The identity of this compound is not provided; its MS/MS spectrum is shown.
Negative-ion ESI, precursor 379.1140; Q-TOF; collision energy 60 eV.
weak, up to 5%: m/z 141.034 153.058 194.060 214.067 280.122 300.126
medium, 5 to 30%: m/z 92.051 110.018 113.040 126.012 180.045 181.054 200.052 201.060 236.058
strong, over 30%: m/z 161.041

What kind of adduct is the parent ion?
[M-H]-
Mass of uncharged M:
380.1206
What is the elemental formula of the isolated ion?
C18H20FN2O4S-
Assigned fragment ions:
110.018 C6H3FO-, 92.051 C6H6N-
Propose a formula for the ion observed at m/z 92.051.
C6H6N-
What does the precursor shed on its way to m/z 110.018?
C12H17N2O3S
What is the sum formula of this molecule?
C18H21FN2O4S
What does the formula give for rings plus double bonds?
9
Which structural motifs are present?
amide, methoxy, aniline nitrogen, sulfonamide, benzene ring, aryl fluoride
SMILES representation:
COc1ccc(S(=O)(=O)Nc2ccc(C(=O)NCC(C)C)cc2)c(F)c1
